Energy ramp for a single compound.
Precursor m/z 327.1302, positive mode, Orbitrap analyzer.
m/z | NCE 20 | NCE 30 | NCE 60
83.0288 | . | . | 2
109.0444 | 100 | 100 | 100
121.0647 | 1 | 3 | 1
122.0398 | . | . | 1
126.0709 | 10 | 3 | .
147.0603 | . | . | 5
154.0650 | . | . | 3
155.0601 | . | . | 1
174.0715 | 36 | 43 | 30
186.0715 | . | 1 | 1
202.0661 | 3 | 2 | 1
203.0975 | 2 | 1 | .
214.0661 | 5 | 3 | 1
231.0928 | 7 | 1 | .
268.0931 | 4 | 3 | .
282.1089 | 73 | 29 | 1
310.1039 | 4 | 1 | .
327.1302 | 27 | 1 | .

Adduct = [M+H]+
Formula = C19H16F2N2O
Smiles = O=C(Cc1cccn1-c1ccc(F)cc1)NCc1ccc(F)cc1
Name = 2-[1-(4-FLUOROPHENYL)-1H-PYRROL-2-YL]-N-[(4-FLUOROPHENYL)METHYL]ACETAMIDE
